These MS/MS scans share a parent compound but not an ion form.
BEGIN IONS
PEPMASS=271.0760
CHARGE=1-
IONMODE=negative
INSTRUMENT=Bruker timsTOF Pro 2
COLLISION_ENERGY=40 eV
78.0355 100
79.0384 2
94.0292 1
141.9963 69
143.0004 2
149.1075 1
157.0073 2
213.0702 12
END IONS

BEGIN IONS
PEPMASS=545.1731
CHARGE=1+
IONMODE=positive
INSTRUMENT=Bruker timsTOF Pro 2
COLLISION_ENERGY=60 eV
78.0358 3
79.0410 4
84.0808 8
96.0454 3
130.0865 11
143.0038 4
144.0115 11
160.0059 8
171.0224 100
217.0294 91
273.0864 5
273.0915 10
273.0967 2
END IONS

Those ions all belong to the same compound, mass 272.0833 from 271.0760 as [M-H]-, 272.0829 from 545.1731 as [2M+H]+.
{"formula": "C11H16N2O4S", "fragments": "from the [M-H]- precursor, 213.0702 C9H13N2O2S-, 141.9963 C5H4NO2S-, 78.0355 C5H4N-", "smiles": "CCC(C)N(CC(=O)O)S(=O)(=O)c1cccnc1"}
